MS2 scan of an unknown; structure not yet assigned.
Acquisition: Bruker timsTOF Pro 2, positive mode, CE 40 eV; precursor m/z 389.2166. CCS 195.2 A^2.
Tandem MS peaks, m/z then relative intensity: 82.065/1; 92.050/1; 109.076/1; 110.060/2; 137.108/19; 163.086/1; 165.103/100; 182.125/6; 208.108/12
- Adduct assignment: [M+H]+
- Anyone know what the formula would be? C18H27F3N4O2
- Report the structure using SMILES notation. CCc1n[nH]c(=O)c(CNC(=O)NC(C2CCCCC2)C(F)(F)F)c1CC
